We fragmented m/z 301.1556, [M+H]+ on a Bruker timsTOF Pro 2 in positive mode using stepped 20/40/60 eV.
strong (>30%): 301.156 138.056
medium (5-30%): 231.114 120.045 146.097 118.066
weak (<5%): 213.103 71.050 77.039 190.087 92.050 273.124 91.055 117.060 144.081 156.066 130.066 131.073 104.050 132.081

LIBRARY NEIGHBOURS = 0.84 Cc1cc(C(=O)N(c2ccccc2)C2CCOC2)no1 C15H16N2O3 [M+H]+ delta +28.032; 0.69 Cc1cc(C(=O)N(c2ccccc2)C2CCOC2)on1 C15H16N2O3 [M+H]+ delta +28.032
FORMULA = C17H20N2O3
FRAGMENTS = 231.114 C13H15N2O2+; 138.056 C7H8NO2+; 120.045 C7H6NO+
GROUPS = amide, benzene ring
SMILES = CC(C)c1cc(C(=O)N(c2ccccc2)C2CCOC2)no1
